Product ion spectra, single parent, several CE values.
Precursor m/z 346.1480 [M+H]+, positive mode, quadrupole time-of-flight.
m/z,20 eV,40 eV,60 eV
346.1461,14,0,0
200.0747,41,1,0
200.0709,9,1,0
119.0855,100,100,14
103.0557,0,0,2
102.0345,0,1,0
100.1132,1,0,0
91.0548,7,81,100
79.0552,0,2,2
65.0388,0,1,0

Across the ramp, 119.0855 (C9H11+) is the base peak at the low end and 91.0548 (C7H7+) at the high end.
1. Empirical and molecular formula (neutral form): C19H23NO3S
2. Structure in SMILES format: CC(C)(C(=O)NCCS(=O)(=O)Cc1ccccc1)c1ccccc1
